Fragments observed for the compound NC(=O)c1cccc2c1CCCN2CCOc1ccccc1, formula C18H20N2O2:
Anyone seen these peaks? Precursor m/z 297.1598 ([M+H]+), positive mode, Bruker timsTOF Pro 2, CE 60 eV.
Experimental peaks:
strong (>30%): 117.0586 [C8H7N+] 130.0659 [C9H8N+] 131.0735 [C9H9N+] 132.0816 [C9H10N+] 158.0974 [C11H12N+]
medium (5-30%): 77.0398 [C6H5+] 89.0399 [C7H5+] 91.0558 [C7H7+] 103.0552 [C8H7+] 105.0712 [C8H9+] 106.0673 [C7H8N+] 115.0554 [C9H7+] 116.0505 [C8H6N+] 143.0739 [C10H9N+] 144.0813 [C10H10N+] 157.0870 158.0608 [C10H8NO+] 173.0716 [C10H9N2O+]
Collision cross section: 174.0
